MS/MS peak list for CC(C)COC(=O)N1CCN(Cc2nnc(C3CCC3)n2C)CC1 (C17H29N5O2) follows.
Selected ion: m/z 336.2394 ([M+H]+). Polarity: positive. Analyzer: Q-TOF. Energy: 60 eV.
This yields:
68.050,4
70.065,44
82.065,3
83.060,3
84.068,20
97.076,32
99.092,100
110.072,23
122.071,12
138.103,5
143.082,76
199.143,9
Ion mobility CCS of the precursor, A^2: 186.8
